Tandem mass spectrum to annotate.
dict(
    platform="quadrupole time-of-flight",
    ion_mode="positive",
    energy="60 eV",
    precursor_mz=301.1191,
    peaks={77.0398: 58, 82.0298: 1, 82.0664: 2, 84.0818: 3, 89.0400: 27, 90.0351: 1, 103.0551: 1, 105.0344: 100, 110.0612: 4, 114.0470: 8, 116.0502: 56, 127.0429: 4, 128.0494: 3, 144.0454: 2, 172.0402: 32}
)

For [M+H]+ the neutral molecule weighs 301.1191 - 1.0073 = 300.1118.
41 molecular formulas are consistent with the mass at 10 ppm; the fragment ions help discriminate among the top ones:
C9H16N8O2S +0.4 ppm, 100%
C16H16N2O4 +2.7 ppm, 99%
C14H13FN6O -5.5 ppm, 100%
C9H13FN8O3 +7.9 ppm, 100%
Fragment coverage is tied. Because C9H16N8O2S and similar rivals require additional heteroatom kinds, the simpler C16H16N2O4 is chosen (+2.7 ppm; RDBE 10).
Candidate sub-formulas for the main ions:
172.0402 C10H6NO2+, loss of C6H11NO2
127.0429 C9H5N+, loss of C7H12NO4
116.0502 C8H6N+, loss of C8H11NO4
110.0612 C6H8NO+, loss of C10H9NO3
77.0398 C6H5+, loss of C10H12N2O4; phenyl
Cleavage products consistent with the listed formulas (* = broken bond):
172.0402 *C(=O)c1cc(-c2ccccc2)on1
77.0398 *c1ccccc1
The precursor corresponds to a C16H16N2O4 species with structure O=C(O)C1CCCCN1C(=O)c1cc(-c2ccccc2)on1.
